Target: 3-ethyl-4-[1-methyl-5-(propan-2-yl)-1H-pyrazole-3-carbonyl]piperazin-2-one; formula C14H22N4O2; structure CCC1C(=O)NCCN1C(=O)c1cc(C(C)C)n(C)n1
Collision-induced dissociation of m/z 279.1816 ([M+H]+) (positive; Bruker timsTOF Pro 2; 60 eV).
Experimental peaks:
strong (>30%): 108.0690 [C6H8N2+] 136.0641 [C7H8N2O+] 150.1034 [C8H12N3+] 151.0871 [C8H11N2O+]
medium (5-30%): 80.0494 [C5H6N+] 81.0450 [C4H5N2+] 82.0656 [C5H8N+] 93.0449 [C5H5N2+] 107.0608 [C6H7N2+] 134.0720 [C7H8N3+] 135.0800
weak (<5%): 81.0578 [C5H7N+]
Collision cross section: 166.9
